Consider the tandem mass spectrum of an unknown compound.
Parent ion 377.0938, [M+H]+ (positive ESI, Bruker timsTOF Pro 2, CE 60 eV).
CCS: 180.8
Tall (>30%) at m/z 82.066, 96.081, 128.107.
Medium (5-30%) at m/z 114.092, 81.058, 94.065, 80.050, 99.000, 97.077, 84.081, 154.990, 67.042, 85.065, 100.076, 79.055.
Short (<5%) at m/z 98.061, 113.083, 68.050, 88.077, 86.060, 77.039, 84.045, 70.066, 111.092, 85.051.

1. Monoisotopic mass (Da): 376.0860
2. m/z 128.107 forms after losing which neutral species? C8H8ClNO4S
3. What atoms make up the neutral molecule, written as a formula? C15H21ClN2O5S
4. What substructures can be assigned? carboxylic acid; methoxy; tertiary amine; sulfonamide; benzene ring; pyrrolidine; aryl chloride
5. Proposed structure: COC1CC(CN(C)S(=O)(=O)c2ccc(C(=O)O)cc2Cl)N(C)C1
